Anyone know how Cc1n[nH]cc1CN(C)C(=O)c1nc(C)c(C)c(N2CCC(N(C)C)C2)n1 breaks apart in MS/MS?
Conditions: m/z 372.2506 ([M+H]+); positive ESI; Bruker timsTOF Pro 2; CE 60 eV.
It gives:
m/z (Th)  relative abundance  Annotation
95.0609  100  C5H7N2+
134.0730  63  C7H8N3+
146.0724  51  C8H8N3+
148.0879  60  C8H10N3+
150.1031  53  C8H12N3+
157.0765  49  C10H9N2+
174.1034  85  C10H12N3+
175.1003  54  C9H11N4+
187.0986  44  C10H11N4+
204.1372  37
205.1090  50  C10H13N4O+
233.1410  43  C12H17N4O+
